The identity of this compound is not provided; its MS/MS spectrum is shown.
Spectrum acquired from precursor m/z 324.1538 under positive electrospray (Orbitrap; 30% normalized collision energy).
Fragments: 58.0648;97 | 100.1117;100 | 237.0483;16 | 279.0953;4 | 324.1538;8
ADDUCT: [M+H]+
NEUTRAL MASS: 323.1456
PRECURSOR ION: C19H22N3S+
FRAGMENTS: 279.0953 C17H15N2S+, 237.0483 C14H9N2S+, 100.1117 C6H14N+, 58.0648 C3H8N+
NEUTRAL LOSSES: C2H7N (dimethylamine or ethylamine) to 279.0953
DIAGNOSTIC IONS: 58.0648 = dimethyliminium
FORMULA: C19H21N3S
RDBE: 11
CLASS: Benzothiazines / Phenothiazines
GROUPS: tertiary amine, aniline nitrogen, nitrile, benzene ring
NAME: Cyamemazine
SMILES: c12ccccc1N(CC(C)CN(C)C)c1cc(C#N)ccc1S2
